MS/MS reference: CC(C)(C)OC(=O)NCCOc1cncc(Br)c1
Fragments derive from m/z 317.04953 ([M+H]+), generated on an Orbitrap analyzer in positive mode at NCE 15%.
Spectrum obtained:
mz & RA \\
88.03920 & 60 \\
173.95502 & 100 \\
260.98697 & 93 \\
317.04987 & 4 \\
